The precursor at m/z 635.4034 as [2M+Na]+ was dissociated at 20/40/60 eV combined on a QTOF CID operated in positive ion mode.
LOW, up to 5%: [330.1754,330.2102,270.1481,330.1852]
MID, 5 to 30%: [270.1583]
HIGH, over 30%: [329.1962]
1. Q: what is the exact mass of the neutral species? 306.2056
2. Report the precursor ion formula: C32H52N8NaO4+
3. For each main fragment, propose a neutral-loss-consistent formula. 270.1583 C14H21N3NaO+
4. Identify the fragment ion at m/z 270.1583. C14H21N3NaO+
5. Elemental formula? C16H26N4O2
6. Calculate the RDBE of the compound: 6
7. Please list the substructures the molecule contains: amide; alcohol; tertiary amine; piperidine; pyrazole
8. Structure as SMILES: NC(=O)CC1(O)CCCN(Cc2ccn(C3CCCC3)n2)C1
